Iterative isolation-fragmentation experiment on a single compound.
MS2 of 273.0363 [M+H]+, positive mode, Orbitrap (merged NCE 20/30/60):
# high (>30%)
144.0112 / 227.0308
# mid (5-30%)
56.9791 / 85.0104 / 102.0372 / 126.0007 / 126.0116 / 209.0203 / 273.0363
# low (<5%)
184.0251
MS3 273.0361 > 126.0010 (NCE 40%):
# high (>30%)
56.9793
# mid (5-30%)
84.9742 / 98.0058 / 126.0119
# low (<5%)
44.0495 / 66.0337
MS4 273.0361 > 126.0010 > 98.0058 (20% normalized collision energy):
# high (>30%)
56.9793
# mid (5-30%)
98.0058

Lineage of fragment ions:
C10H13N2O3S2+ -(C5H9NO2S)-> C5H4NOS+ -(CO)-> C4H4NS+
- Formula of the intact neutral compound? C10H12N2O3S2
- Structure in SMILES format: Cc1nc(C(=O)NC2(C(=O)O)CCSC2)cs1
